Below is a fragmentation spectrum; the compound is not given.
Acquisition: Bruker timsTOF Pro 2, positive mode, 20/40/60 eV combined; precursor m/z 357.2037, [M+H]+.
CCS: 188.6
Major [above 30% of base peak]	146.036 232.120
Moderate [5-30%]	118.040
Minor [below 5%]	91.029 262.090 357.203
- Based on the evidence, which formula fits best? C18H24N6O2
- In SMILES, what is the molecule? O=C(NC1CCCCC1)N1CCN(C(=O)c2cnn3cccnc23)CC1
